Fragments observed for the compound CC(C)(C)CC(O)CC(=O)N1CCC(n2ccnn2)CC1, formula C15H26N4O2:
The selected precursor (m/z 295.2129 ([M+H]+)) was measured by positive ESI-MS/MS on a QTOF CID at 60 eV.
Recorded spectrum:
- 84.0814,100
- 97.0403,29
- 82.0657,26
- 83.0864,18
- 81.0703,10
- 123.0553,10
- 79.0543,8
- 67.0546,6
- 98.0609,6
- 80.0499,6
- 91.0543,6
- 112.0755,6
- 77.0389,5
- 68.0499,5
- 69.0708,5
- 84.0449,5
